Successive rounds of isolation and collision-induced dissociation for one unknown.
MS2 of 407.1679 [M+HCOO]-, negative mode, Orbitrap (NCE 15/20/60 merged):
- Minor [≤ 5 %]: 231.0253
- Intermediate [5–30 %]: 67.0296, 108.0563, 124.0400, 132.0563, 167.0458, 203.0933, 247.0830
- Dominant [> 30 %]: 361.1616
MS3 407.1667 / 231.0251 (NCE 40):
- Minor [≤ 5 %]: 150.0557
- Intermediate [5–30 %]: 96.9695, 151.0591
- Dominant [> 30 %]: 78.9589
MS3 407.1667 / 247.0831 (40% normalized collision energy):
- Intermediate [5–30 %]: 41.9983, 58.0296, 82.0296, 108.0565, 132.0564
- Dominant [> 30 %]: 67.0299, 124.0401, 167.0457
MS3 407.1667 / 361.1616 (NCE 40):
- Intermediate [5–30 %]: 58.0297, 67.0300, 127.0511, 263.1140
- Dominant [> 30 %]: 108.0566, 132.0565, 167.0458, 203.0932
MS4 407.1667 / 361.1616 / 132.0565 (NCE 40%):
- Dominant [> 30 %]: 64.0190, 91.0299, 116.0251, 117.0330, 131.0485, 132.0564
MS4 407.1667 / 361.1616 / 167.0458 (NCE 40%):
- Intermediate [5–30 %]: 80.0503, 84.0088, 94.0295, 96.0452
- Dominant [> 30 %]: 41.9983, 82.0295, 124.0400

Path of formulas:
C17H23N6O6-, minus C6H12N2O3 gives C11H11N4O3-
C17H23N6O6-, minus CH2O2 gives C16H21N6O4-, minus C9H15N3O4 gives C7H6N3-
C17H23N6O6-, minus CH2O2 gives C16H21N6O4-, minus C9H14N4O gives C7H7N2O3-
- So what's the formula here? C16H22N6O4
- Which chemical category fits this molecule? Carboxylic acids and derivatives / Amino acids, peptides, and analogues
- Molecular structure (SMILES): NC(=O)C1CCCN1C(=O)C(Cc1cnc[nH]1)NC(=O)C1CCC(=O)N1
- Title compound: protirelin
- Organism(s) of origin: Homo sapiens
